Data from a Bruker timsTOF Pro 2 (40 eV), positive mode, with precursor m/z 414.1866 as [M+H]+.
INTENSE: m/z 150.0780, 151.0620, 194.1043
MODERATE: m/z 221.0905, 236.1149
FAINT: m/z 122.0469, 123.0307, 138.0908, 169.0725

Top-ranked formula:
C17H22F3N7O2
Deduced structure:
Cc1nn(CC(F)(F)F)c(C)c1C1COCCN1C(=O)c1nc2n(n1)CCCN2
